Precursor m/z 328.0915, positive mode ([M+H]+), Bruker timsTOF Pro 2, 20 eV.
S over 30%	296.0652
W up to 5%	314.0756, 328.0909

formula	C14H12F3N3O3
smiles	COC(=O)c1cc(C(=O)NCC(F)(F)F)n(-c2ccccc2)n1
name	methyl 1-phenyl-5-[(2,2,2-trifluoroethyl)carbamoyl]-1H-pyrazole-3-carboxylate
